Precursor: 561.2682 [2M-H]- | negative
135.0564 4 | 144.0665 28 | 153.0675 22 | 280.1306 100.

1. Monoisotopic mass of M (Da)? 281.1376
2. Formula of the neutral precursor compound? C13H19N3O4
3. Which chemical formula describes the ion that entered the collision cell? C26H37N6O8-
4. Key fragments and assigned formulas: 280.1306 C13H18N3O4-, 144.0665 C6H10NO3-, 135.0564 C7H7N2O-
5. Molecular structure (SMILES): Cc1n[nH]c(C)c1CC(=O)N1CCOC(CC(=O)O)C1
6. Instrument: Bruker timsTOF Pro 2
7. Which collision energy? 20/40/60 eV combined
8. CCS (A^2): 227.6
